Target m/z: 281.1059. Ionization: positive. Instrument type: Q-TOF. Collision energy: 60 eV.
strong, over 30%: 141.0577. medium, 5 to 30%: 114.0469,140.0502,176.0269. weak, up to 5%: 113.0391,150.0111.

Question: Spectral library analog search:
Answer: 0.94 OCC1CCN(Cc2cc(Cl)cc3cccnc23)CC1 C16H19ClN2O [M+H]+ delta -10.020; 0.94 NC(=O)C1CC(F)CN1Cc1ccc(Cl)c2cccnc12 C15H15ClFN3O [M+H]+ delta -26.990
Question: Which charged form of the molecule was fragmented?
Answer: [M+H]+
Question: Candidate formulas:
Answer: C9H14F2N4O4 (+1.1 ppm), C14H17ClN2O2 (+2.7 ppm), C7H11F3N8O (-7.7 ppm); 32 CHNOPSFCl formulas within 10 ppm
Question: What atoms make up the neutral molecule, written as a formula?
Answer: C14H17ClN2O2
Question: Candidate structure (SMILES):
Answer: COCC(CO)NCc1ccc(Cl)c2cccnc12
Question: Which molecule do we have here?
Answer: (2S)-2-{[(5-chloroquinolin-8-yl)methyl]amino}-3-methoxypropan-1-ol
